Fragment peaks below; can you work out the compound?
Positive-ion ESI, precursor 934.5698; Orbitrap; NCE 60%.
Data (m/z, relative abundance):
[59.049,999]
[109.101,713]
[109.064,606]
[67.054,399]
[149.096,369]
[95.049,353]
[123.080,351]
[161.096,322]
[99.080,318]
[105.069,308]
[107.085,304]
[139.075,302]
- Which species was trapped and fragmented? [M+NH4]+
- Neutral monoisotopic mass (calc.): 916.5396
- Parent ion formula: C47H84NO17+
- Formula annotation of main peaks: 109.101 C8H13+; 109.064 C7H9O+; 59.049 C3H7O+
- m/z 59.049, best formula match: C3H7O+
- Loss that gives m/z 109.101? C39H71NO17
- What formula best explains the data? C47H80O17
- What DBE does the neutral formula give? 8
- Class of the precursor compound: Organooxygen compounds
- What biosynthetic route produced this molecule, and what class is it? Polyketides > Polyethers > Polyether ionophores
- Substructure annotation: carboxylic acid, alcohol, methoxy
- Please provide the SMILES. COC1CC(OC2CC(C3OC(C)(O)C(C)CC3C)OC2C2(C)CCC(C3(C)CCC4(CC(O)C(C)C(C(C)C5OC(O)(CC(=O)O)C(C)C(OC)C5OC)O4)O3)O2)OC(C)C1OC
